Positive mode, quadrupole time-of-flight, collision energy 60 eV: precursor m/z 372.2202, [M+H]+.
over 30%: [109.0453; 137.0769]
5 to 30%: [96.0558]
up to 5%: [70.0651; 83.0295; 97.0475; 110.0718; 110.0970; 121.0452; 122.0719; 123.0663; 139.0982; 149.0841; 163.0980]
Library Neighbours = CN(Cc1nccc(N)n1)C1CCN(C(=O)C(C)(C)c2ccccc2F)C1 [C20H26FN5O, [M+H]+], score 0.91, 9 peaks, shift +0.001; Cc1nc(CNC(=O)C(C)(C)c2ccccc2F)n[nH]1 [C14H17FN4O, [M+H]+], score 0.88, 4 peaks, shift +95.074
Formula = C20H26FN5O
Diagnostic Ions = 109.0453 = fluorobenzyl, 70.0651 = pyrrolinium (proline/pyrrolidine immonium)
Name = 1-(3-{[(4-aminopyrimidin-2-yl)methyl](methyl)amino}pyrrolidin-1-yl)-2-(3-fluorophenyl)-2-methylpropan-1-one
Smiles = CN(Cc1nccc(N)n1)C1CCN(C(=O)C(C)(C)c2cccc(F)c2)C1
